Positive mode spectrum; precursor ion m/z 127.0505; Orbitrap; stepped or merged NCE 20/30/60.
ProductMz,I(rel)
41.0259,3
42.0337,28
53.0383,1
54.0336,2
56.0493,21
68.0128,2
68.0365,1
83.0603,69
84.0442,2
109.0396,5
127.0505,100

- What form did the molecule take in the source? [M+H]+
- Formula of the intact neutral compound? C5H6N2O2
- 2D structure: Cc1[nH]ncc1C(=O)O
